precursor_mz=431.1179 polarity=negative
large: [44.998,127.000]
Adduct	[M+Cl]-
Neutral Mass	396.1485
Candidate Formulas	C22H21FN2O4 (-0.1 ppm), C22H24ClF3O (+4.3 ppm), C17H24N4O5S (+4.4 ppm); 69 CHNOPSFCl formulas within 5 ppm
Formula	C22H21FN2O4
Smiles	COC(=O)C1CC(Oc2ccccc2F)CN1C(=O)Cc1c[nH]c2ccccc12
Instrument	Orbitrap ID-X
Collision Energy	NCE 15%
